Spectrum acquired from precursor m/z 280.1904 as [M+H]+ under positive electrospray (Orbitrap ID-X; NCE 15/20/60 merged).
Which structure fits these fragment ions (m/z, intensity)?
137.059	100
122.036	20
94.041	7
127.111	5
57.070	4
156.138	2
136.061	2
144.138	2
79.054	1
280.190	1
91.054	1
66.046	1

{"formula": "C16H25NO3", "name": "N-vanillyloctanamide", "smiles": "CCCCCCCC(=O)NCc1ccc(O)c(OC)c1", "reported_from": "Capsicum annuum"}
